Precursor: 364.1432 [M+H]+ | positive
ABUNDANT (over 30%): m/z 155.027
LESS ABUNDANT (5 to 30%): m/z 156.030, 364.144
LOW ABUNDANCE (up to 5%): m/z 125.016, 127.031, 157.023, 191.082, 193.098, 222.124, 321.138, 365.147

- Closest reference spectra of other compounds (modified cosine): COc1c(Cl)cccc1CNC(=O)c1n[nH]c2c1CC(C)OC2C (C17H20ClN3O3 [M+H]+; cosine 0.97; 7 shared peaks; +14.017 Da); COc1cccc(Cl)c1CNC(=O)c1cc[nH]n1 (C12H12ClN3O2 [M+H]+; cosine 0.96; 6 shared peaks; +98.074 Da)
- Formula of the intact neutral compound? C18H22ClN3O3
- Do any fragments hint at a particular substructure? 125.016 = chlorobenzyl
- SMILES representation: Clc1cccc(OC)c1CNC(=O)c1nn(C)c2c1CC(C)OC2C
- MS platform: Bruker timsTOF Pro 2
- Which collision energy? 20 eV
- CCS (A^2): 186.2
